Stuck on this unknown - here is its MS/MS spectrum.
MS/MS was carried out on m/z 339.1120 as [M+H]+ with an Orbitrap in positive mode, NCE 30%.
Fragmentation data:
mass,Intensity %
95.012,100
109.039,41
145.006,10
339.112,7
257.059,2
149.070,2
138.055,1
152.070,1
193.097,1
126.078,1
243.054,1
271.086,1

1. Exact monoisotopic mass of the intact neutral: 338.1049
2. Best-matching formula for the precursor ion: C14H19N4O4S+
3. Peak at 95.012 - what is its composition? C5H3O2+
4. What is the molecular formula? C14H18N4O4S
5. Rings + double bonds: 8
6. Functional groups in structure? amide; sulfonamide; furan; pyrazole
7. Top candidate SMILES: Cn1cc(S(=O)(=O)N2CCCN(C(=O)c3ccco3)CC2)cn1
